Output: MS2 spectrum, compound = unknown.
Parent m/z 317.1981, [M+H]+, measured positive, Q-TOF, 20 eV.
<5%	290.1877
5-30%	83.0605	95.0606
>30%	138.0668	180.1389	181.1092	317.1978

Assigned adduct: [M+H]+. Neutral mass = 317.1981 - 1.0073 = 316.1908 Da.
Elemental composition C17H24N4O2 (+2.8 ppm, RDBE 8), picked from 19 formulas within 10 ppm.
Interpretation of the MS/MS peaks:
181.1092 C8H13N4O+, loss of C9H12O
180.1389 C11H18NO+, loss of C6H7N3O
138.0668 C6H8N3O+, loss of C11H17NO
95.0606 C5H7N2+, loss of C12H18N2O2
83.0605 C4H7N2+, loss of C13H18N2O2
Output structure CC(C)c1ccccc1OCCNC(=O)NCc1ccnn1C, formula C17H24N4O2.
